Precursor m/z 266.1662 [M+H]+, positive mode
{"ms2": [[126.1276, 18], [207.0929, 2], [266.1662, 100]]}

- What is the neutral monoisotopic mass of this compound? 265.1590
- Possible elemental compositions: C14H20FN3O (-0.4 ppm), C16H24ClN (-3.0 ppm), C17H19N3 (+3.9 ppm), C11H21F2N3O2 (-4.8 ppm)
- Which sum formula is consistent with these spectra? C14H20FN3O
- Functional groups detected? amide, tertiary amine, pyridine, piperidine, aryl fluoride
- SMILES: c1(C(=O)NC2CCN(C(C)C)CC2)ccc(F)cn1
- MS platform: Orbitrap ID-X
- Collision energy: NCE 20%
